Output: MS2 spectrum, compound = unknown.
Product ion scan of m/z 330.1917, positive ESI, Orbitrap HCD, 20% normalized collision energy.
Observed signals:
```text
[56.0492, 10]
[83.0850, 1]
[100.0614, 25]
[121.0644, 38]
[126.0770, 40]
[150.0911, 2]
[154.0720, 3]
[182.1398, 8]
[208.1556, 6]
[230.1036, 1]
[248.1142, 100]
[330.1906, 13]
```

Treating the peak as [M+H]+ leaves a neutral of 330.1917 - 1.0073 = 329.1844 Da.
Of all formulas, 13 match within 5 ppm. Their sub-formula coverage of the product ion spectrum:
C12H24ClN9 +0.3 ppm, 57%
C17H23N5O2 -2.3 ppm, 100%
C9H25ClFN9O -3.2 ppm, 50%
C17H23N5O2 explains the most fragment signal, so it is taken as the formula (-2.3 ppm, 9 rings plus double bonds).
So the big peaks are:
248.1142 C11H14N5O2+, loss of C6H10
208.1556 C10H18N5+, loss of C7H6O2
182.1398 C8H16N5+, loss of C9H8O2
126.0770 C4H8N5+, loss of C13H16O2
121.0644 C8H9O+, loss of C9H15N5O
100.0614 C2H6N5+, loss of C15H18O2
56.0492 C3H6N+, loss of C14H18N4O2
Cleaved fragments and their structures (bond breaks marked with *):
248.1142 *n1nnnc1CNC(=O)C(C)Oc1ccccc1
182.1398 *NCc1nnnn1C1CCCCC1
121.0644 *C(C)Oc1ccccc1
100.0614 *NCc1nnnn1*
ID: CC(Oc1ccccc1)C(=O)NCc1nnnn1C1CCCCC1  FORMULA: C17H23N5O2
